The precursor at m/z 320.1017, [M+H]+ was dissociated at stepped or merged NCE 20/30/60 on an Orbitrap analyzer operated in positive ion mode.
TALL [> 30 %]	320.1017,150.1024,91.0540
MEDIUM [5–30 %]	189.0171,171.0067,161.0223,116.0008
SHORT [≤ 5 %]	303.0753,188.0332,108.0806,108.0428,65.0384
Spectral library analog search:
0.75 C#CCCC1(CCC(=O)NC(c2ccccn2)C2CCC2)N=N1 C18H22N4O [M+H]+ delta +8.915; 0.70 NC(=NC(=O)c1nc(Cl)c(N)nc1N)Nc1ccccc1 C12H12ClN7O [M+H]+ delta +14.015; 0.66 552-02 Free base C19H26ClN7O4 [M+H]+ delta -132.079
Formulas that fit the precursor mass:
C11H10FN9O2 (+0.9 ppm), C13H14ClN7O (-1.3 ppm), C10H23ClNO6P (-2.3 ppm), C16H12F3N3O (+3.7 ppm); 32 CHNOPSFCl formulas within 5 ppm
Which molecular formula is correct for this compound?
C13H14ClN7O
Assign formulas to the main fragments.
303.0753 C13H12ClN6O+; 171.0067 C5H4ClN4O+; 150.1024 C8H12N3+; 91.0540 C7H7+
Mass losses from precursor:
H3N (ammonia) to 303.0753
Likely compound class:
Diazines / Pyrazines
Functional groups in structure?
amide, guanidine, benzene ring, aryl chloride
Q: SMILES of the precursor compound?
NC(=NCc1ccccc1)NC(=O)c1nc(Cl)c(N)nc1N
Identity:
Benzamil
